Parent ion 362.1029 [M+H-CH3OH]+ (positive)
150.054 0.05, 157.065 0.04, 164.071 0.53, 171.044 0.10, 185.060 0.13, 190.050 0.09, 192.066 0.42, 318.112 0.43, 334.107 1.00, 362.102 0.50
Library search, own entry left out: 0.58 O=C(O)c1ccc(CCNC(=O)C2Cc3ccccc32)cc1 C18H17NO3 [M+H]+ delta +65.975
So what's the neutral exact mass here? 393.1212
Which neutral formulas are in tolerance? C22H19NO6 (+1.5 ppm), C18H18F3N5S (-4.2 ppm), C15H19F4N5OS (-7.1 ppm); 137 CHNOPSFCl formulas within 10 ppm
Identify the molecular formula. C22H19NO6
Substructures: ester; amide; methoxy; benzene ring
Elucidated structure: O(CC(=O)Nc1ccc2c(c1)OCCO2)c1c(C(=O)OC)ccc2ccccc12
Which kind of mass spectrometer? Bruker timsTOF Pro 2
Collision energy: 20 eV
Collision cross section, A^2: 185.9
